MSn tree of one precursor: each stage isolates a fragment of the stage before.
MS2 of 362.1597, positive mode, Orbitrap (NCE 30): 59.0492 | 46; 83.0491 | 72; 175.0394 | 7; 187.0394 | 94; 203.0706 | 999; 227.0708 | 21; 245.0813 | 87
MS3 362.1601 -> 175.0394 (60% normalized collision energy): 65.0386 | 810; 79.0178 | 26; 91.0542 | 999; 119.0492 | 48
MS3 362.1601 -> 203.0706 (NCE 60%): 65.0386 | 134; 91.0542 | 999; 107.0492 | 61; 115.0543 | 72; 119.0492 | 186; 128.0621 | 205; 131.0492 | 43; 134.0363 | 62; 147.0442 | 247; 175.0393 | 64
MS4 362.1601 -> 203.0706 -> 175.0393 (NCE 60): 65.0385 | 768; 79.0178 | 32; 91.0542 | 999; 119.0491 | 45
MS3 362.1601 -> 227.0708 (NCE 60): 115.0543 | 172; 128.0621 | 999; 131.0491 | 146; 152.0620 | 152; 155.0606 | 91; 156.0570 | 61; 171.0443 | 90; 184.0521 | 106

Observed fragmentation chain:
C19H24NO6+ -(C9H17NO3)-> C10H7O3+
C19H24NO6+ -(C7H13NO3)-> C12H11O3+ -(C2H4)-> C10H7O3+
C19H24NO6+ -(C5H13NO3)-> C14H11O3+
adduct: [M+NH4]+
formula: C19H20O6
class: Phenylpropanoids and polyketides > Coumarins and derivatives > Pyranocoumarins
smiles: CC=C(C)C(=O)OC1c2c(ccc3ccc(=O)oc23)OC(C)(C)C1O
name: Qianhucoumarin A
